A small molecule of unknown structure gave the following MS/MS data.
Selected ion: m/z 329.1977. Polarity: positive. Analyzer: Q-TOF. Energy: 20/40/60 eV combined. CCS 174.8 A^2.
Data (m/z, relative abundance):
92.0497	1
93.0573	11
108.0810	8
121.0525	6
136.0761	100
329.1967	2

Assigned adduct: [M+H]+. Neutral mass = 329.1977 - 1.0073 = 328.1904 Da.
Of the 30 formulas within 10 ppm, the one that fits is C18H24N4O2 (+1.5 ppm, RDBE 9).
Fragment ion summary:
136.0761 C8H10NO+, loss of C10H15N3O
108.0810 C7H10N+, loss of C11H15N3O2
93.0573 C6H7N+, loss of C12H18N3O2
Substructures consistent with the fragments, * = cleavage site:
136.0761 *C(=O)c1ccn(C)c1CC
108.0810 *c1ccn(C)c1CC
It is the C18H24N4O2 compound drawn as CCc1c(C(=O)N2CC3CCCC3(c3nc(C)no3)C2)ccn1C.
